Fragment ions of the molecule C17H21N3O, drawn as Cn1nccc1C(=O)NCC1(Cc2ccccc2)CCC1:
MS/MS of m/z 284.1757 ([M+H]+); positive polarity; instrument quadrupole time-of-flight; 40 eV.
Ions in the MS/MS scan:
83.0614 100
91.0548 82
109.0403 42
126.0671 30
256.1451 25
131.0862 15
117.0703 10
284.1761 10
150.0670 7
94.0407 5
105.0703 4
138.0676 3
115.0558 3
95.0242 3
129.0708 2
116.0625 2
